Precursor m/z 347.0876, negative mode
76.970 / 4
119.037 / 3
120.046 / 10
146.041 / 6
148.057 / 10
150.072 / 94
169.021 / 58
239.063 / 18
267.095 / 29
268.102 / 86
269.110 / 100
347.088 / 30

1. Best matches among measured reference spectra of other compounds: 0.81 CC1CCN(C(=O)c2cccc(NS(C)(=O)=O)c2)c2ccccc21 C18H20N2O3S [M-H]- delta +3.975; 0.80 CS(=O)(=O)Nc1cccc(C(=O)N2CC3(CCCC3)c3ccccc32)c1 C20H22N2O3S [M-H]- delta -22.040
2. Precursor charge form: [M-H]-
3. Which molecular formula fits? C17H17FN2O3S
4. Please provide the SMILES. c1cc(F)cc2c1N(C(=O)c1ccc(NS(C)(=O)=O)cc1)CCC2
5. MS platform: Bruker timsTOF Pro 2
6. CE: 40 eV
7. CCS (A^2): 185.6
